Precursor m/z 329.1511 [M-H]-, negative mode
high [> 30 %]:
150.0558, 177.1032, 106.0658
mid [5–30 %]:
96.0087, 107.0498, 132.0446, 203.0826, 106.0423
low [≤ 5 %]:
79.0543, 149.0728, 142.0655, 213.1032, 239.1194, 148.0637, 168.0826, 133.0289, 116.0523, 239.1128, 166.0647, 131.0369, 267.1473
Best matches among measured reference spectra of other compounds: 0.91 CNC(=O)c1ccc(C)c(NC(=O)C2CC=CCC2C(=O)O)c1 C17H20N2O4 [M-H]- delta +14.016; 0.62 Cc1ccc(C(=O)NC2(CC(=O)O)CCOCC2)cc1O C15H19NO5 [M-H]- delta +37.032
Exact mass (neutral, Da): 330.1580
Formulas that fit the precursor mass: C18H22N2O4 (+1.3 ppm), C12H28Cl2N4O2 (-1.7 ppm), C9H27N6O3PS (-5.8 ppm), C11H27N2O7P (+8.4 ppm); 48 CHNOPSFCl formulas within 10 ppm
Predicted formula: C18H22N2O4
Peak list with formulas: 177.1032 C10H13N2O-; 150.0558 C8H8NO2-; 107.0498 C7H7O-; 106.0658 C7H8N-; 96.0087 C4H2NO2-
Precursor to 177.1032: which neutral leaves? C8H8O3
What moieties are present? carboxylic acid; amide; benzene ring
Deduced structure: N(C(=O)C1CC=CCC1C(=O)O)c1cc(C(=O)NCC)ccc1C
Instrument: Bruker timsTOF Pro 2
Collision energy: 60 eV
Collision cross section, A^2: 183.0
